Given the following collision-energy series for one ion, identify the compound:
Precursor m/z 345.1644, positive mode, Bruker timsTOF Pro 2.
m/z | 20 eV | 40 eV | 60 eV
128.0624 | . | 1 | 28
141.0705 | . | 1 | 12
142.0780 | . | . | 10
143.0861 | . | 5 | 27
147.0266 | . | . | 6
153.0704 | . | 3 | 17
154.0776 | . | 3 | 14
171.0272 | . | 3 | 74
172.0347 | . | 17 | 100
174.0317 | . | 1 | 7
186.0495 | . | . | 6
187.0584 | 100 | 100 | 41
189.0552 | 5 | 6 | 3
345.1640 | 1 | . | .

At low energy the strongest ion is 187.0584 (C12H11S+), but at high energy 172.0347 (C11H8S+) outgrows it.
What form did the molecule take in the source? [M+H]+. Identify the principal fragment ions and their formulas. 187.0584 C12H11S+; 172.0347 C11H8S+; 171.0272 C11H7S+. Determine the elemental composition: C19H24N2O2S. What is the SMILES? c1ccsc1C(NC(=O)CN1CCOC(C)C1)c1ccc(C)cc1.
